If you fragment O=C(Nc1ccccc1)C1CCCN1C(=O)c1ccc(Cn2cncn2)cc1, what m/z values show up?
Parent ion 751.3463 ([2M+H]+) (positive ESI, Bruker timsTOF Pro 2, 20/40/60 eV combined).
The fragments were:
- s (above 30% of base peak): 186.0671; 255.1245; 283.1194; 376.1785
- m (5-30%): 256.1322
